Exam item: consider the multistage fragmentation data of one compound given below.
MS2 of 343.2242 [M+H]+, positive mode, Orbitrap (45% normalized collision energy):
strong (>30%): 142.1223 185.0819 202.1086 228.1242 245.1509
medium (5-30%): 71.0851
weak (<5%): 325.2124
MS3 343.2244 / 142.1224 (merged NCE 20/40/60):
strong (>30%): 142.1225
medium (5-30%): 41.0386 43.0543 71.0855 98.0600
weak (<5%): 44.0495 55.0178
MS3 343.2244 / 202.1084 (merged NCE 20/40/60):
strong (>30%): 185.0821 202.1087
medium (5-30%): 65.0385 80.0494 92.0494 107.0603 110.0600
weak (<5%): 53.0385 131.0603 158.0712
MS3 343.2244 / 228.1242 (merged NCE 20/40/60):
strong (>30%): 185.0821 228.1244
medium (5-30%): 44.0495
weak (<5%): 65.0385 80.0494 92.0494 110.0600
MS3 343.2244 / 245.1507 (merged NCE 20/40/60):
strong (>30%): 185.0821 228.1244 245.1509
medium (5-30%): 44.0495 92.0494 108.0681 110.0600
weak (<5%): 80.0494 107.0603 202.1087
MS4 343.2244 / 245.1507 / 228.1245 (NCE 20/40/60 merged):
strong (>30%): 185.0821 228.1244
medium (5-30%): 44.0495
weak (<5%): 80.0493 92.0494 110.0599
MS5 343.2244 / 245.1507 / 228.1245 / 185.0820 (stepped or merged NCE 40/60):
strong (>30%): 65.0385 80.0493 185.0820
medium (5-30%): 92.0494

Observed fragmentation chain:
C18H27N6O+, minus C10H11N5 gives C8H16NO+
C18H27N6O+, minus C8H15NO gives C10H12N5+
C18H27N6O+, minus C6H13NO gives C12H14N5+
C18H27N6O+, minus C6H10O gives C12H17N6+, minus H3N gives C12H14N5+, minus C2H5N gives C10H9N4+
Q: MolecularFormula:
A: C18H26N6O
Q: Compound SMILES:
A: CCC(CC)C(=O)NCCNc1ccc(Nc2cccc(C)n2)nn1
